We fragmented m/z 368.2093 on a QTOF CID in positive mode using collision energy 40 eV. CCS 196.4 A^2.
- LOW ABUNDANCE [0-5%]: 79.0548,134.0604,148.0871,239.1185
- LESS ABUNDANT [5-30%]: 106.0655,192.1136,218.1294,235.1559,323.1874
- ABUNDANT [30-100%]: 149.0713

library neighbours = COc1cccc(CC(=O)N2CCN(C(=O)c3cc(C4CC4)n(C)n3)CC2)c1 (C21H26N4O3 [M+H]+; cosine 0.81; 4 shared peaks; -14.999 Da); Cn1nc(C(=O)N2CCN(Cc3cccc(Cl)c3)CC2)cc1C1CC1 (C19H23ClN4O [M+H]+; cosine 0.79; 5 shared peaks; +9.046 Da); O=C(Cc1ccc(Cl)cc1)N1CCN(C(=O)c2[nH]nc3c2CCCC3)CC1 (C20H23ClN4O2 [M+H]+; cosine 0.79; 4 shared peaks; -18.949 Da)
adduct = [M+H]+
neutral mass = 367.2008
formula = C20H25N5O2
smiles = Cn1nc(C(=O)N2CCN(C(C(N)=O)c3ccccc3)CC2)cc1C1CC1
